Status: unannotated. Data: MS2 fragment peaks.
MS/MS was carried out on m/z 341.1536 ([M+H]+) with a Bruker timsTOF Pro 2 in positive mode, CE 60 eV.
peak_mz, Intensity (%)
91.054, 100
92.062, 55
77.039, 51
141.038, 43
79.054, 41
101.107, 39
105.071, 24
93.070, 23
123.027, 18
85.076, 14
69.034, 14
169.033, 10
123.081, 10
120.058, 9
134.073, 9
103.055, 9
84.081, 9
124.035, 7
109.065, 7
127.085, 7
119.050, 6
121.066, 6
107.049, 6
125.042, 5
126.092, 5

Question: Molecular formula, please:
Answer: C16H24N2O4S
Question: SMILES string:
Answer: O=S(=O)(c1cc(C)c(C)cc1OCC)N1CCN(C(C)=O)CC1
